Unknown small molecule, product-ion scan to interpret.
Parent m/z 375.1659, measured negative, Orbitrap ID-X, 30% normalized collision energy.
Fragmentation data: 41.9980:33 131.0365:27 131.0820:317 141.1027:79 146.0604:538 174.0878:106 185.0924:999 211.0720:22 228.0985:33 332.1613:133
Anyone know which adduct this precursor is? [M-H]-. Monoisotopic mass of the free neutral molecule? 376.1747. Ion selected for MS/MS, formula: C18H23N4O5-. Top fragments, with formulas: 185.0924 C8H13N2O3-, 146.0604 C9H8NO-, 131.0820 C5H11N2O2-. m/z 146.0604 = C9H8NO-. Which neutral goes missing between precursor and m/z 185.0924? C10H10N2O2. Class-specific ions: 41.9980 = cyanate. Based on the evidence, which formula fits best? C18H24N4O5. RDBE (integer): 9. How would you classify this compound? Organic acids and derivatives > Carboxylic acids and derivatives > Amino acids, peptides, and analogues. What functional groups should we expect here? carboxylic acid, amide, methoxy, urea, benzene ring, indole. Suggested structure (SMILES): COc1cccc2ccn(CCC(=O)NC(CCCNC(N)=O)C(=O)O)c12.
